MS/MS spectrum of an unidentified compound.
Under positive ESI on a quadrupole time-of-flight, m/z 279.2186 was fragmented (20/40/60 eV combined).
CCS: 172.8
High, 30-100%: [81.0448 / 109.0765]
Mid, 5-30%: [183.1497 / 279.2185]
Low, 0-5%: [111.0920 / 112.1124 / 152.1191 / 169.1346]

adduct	[M+H]+
neutral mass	278.2107
precursor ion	C15H27N4O+
fragments	183.1497 C10H19N2O+; 152.1191 C8H14N3+; 109.0765 C6H9N2+; 81.0448 C4H5N2+
formula	C15H26N4O
rdbe	5
groups	amide; tertiary amine; pyrazole
smiles	CCn1nccc1CN(C)CC(=O)NC1CCCCC1
